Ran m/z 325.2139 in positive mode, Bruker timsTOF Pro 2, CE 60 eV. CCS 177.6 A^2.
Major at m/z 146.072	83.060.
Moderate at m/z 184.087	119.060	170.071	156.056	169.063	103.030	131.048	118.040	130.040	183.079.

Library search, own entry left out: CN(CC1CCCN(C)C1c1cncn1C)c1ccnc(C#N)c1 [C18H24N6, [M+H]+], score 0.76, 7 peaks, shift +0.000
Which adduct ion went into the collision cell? [M+H]+
Theoretical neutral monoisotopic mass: 324.2062
Formula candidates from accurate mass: C18H24N6 (+1.2 ppm), C17H34ClFS (+3.8 ppm), C12H26F2N6O2 (-5.9 ppm), C15H30F2N2OS (+6.0 ppm), C17H31F3S (-10.0 ppm); 23 CHNOPSFCl formulas within 10 ppm
Based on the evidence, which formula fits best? C18H24N6
MS2 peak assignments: 184.087 C11H10N3+; 170.071 C10H8N3+; 169.063 C10H7N3+; 156.056 C9H6N3+; 146.072 C8H8N3+; 119.060 C7H7N2+; 103.030 C6H3N2+; 83.060 C4H7N2+
State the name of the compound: 5-[methyl({[(2R,3S)-1-methyl-2-(1-methyl-1H-imidazol-5-yl)piperidin-3-yl]methyl})amino]pyridine-2-carbonitrile
Structural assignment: CN(CC1CCCN(C)C1c1cncn1C)c1ccc(C#N)nc1
